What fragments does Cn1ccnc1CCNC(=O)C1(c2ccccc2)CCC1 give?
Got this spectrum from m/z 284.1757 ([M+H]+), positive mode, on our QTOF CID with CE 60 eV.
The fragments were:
mz intensity Annotation
65.038 2 C5H5+
77.039 20 C6H5+
81.045 5 C4H5N2+
91.054 100 C7H7+
97.076 5 C5H9N2+
103.055 80 C8H7+
109.076 36 C6H9N2+
115.054 11 C9H7+
116.062 17 C9H8+
128.062 4 C10H8+
129.071 9 C10H9+
131.086 12 C10H11+
Ion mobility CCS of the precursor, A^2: 169.3
